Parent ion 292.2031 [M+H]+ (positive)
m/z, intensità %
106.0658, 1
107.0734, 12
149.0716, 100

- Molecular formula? C16H25N3O2
- Identify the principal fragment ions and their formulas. 149.0716 C8H9N2O+, 107.0734 C7H9N+
- Give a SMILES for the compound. Cc1ccc(CNC(=O)N2CCOCC2CC(C)C)cn1
- Instrument: Bruker timsTOF Pro 2
- Which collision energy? 40 eV
- CCS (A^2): 177.6
